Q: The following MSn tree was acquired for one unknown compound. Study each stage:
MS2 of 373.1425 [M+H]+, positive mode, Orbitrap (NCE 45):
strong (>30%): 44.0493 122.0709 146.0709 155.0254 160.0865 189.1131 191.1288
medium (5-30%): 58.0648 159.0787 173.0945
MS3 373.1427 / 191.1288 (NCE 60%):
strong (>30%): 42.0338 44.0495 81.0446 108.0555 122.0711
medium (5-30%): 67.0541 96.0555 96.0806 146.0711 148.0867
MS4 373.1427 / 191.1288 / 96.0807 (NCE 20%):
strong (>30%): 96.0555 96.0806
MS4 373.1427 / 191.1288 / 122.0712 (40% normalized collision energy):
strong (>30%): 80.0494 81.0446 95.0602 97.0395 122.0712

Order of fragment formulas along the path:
C19H22ClN4O2+, minus C9H7ClO2 gives C10H15N4+, minus C4H5N3 gives C6H10N+
C19H22ClN4O2+, minus C9H7ClO2 gives C10H15N4+, minus C4H7N gives C6H8N3+
Anyone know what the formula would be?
C19H21ClN4O2
Putative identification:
2-(4-chloro-3-methylphenoxy)-1-[5-(pyrimidin-2-yl)-octahydropyrrolo[3,4-c]pyrrol-2-yl]ethan-1-one
Candidate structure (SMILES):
c1(N2CC3CN(C(=O)COc4ccc(Cl)c(C)c4)CC3C2)ncccn1
